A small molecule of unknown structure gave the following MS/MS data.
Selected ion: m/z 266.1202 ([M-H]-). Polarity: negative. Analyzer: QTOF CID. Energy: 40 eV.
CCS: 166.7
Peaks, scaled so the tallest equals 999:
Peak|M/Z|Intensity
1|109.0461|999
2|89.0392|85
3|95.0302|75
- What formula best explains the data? C14H18FNO3
- Can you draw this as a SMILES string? O=C(O)CN(Cc1cccc(F)c1)CC1CCCO1
